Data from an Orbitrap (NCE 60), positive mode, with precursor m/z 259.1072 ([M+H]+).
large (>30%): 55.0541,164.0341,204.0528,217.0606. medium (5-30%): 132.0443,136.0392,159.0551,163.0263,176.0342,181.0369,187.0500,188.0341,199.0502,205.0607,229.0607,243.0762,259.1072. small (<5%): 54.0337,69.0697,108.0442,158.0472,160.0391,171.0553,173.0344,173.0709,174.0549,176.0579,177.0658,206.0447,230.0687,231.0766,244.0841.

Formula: C14H14N2O3
Precursor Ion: C14H15N2O3+
Fragments: 217.0606 C11H9N2O3+, 204.0528 C10H8N2O3+, 55.0541 C4H7+
Smiles: O=C(O)c1ccc2c(=O)n3c(nc2c1)CCCCC3
